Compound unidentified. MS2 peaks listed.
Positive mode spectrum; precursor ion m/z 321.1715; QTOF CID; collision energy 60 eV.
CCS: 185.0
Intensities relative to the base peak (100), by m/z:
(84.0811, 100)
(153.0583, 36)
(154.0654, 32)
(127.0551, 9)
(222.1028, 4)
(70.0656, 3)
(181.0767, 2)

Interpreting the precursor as [M+H]+ gives M = 321.1715 - 1.0073, i.e. 320.1642 Da.
formula_candidates=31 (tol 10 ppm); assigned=C19H20N4O; error=+1.6 ppm; rdbe=12
Interpreting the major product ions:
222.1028 C14H12N3+, loss of C5H9NO
127.0551 C10H7+, loss of C9H14N4O
84.0811 C5H10N+, loss of C14H11N3O
70.0656 C4H8N+, loss of C15H13N3O; pyrrolinium (proline/pyrrolidine immonium)
Fragment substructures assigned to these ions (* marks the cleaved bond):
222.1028 *Cn1nc(C)nc1-c1ccc2ccccc2c1
127.0551 *c1ccc2ccccc2c1
70.0656 *N1CCCC1
Assigned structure Cc1nc(-c2ccc3ccccc3c2)n(CC(=O)N2CCCC2)n1; molecular formula C19H20N4O.
